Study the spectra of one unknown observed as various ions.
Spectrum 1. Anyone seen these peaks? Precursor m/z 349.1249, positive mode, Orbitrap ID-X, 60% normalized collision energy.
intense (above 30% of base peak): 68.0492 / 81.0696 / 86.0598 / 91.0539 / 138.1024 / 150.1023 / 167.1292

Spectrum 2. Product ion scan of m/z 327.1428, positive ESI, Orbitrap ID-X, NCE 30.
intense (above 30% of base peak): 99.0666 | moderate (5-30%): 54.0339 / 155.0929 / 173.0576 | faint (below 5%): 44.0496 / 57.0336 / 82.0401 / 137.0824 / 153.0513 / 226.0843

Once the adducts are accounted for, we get 326.1357 from 349.1249 as [M+Na]+; 326.1355 from 327.1428 as [M+H]+.
{"formula": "C15H17F3N4O", "fragments": "from the [M+Na]+ precursor, 91.0539 C7H7+; 86.0598 C4H8NO+; 68.0492 C4H6N+", "smiles": "c1c(CNC(=O)CC)nnn1C(C)c1ccc(C(F)(F)F)cc1"}
